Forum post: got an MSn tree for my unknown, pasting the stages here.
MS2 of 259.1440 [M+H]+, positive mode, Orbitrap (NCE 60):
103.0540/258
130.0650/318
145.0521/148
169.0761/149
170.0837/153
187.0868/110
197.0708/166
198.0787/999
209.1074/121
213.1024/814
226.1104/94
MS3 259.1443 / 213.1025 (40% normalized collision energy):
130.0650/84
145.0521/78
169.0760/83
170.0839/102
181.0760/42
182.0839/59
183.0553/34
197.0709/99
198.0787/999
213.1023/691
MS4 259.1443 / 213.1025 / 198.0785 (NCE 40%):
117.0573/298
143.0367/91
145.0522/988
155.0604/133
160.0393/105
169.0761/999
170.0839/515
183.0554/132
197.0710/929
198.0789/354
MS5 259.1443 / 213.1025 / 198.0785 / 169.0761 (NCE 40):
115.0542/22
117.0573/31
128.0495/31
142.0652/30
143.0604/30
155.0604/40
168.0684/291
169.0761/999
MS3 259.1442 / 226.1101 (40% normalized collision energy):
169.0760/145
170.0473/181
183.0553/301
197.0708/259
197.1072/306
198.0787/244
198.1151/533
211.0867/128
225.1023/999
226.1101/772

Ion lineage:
C15H19N2O2+, minus C2H6O gives C13H13N2O+, minus CH3 gives C12H10N2O+, minus CHO gives C11H9N2+
C15H19N2O2+, minus CH5O gives C14H14N2O+
Formula: C15H18N2O2
Smiles: n1ccc2c(OC)cccc2c1N1CCCC(O)C1
Name: (3S)-1-(5-methoxyisoquinolin-1-yl)piperidin-3-ol
